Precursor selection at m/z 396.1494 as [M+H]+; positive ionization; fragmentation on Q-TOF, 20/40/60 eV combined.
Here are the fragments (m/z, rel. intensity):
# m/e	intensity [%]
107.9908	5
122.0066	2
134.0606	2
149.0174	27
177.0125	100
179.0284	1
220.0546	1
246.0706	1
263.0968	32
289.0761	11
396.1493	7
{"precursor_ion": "C20H22N5O2S+", "formula": "C20H21N5O2S", "smiles": "Cc1cccc(NC(=O)N2CCN(C(=O)c3cnc4snc(C)c4c3)CC2)c1"}
